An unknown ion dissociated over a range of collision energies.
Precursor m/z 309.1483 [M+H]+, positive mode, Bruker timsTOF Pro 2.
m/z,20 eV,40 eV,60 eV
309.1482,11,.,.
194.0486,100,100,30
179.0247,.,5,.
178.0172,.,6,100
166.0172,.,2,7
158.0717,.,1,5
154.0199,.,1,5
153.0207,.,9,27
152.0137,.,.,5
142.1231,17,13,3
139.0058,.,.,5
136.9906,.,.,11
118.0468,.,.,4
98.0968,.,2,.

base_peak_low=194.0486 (C9H9ClN3+); base_peak_high=178.0172 (C8H5ClN3+)
- Fragment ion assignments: 194.0486 C9H9ClN3+, 178.0172 C8H5ClN3+, 153.0207 C7H6ClN2+, 142.1231 C8H16NO+, 136.9906 C6H2ClN2+
- Formula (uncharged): C15H21ClN4O
- Structure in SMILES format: CN(CCN1CCOC(C)(C)C1)c1ncc(C#N)cc1Cl
